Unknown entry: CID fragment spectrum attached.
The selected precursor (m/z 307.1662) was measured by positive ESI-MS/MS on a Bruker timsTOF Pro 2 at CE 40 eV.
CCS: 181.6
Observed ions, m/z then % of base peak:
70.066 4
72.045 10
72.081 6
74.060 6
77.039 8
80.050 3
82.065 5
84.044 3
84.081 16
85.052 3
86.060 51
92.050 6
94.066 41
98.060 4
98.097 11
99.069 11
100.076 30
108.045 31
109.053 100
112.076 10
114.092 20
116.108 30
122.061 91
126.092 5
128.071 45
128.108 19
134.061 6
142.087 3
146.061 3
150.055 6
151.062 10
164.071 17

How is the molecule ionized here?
[M+H]+
State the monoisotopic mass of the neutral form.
306.1580
Formula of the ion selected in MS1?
C16H23N2O4+
Identify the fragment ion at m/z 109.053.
C6H7NO+
Chemical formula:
C16H22N2O4
Molecule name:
N-{4-[2-(2-ethylmorpholin-4-yl)-2-oxoethoxy]phenyl}acetamide
In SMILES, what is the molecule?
CCC1CN(C(=O)COc2ccc(NC(C)=O)cc2)CCO1
